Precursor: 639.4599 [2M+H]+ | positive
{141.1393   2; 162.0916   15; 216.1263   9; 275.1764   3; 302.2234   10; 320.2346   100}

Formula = C18H29N3O2
Precursor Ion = C36H59N6O4+
Smiles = CN(C)Cc1ccc(C(=O)N2CCN(CC(C)(C)O)CC2)cc1
Name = 1-(4-{4-[(dimethylamino)methyl]benzoyl}piperazin-1-yl)-2-methylpropan-2-ol
Instrument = Bruker timsTOF Pro 2
Collision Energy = 20/40/60 eV combined
Ccs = 274.7
